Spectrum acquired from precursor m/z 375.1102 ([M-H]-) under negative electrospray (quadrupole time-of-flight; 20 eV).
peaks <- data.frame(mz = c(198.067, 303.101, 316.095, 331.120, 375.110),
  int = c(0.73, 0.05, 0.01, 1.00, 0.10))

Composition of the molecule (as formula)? C20H16N4O4
What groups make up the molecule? carboxylic acid, methoxy, benzene ring, pyrimidine
Proposed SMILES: COc1ccc(-c2nn3c(CCC(=O)O)nc4ccccc4c3nc2=O)cc1
